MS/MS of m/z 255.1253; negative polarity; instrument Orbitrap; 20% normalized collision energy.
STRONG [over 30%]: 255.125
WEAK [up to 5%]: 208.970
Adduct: [M-H]-
Neutral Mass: 256.1324
Candidate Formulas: C6H18ClFN8 (-0.5 ppm), C14H16N4O (+0.6 ppm), C10H21FO6 (+1.4 ppm), C14H24S2 (+2.5 ppm), C11H17FN4O2 (-3.8 ppm)
Formula: C14H16N4O
Precursor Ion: C14H15N4O-
